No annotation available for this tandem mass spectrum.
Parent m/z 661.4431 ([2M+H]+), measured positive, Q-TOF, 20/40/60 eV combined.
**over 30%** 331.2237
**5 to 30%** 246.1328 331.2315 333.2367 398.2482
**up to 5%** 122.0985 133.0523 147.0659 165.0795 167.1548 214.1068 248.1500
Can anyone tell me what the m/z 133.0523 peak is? C6H5N4+
What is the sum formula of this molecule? C17H26N6O
Rings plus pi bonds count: 8
Functional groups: methoxy; tertiary amine; piperidine; pyrrolidine; pyrimidine
Enter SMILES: COCc1cc(N2CCCC2CN2CCCCC2)n2ncnc2n1
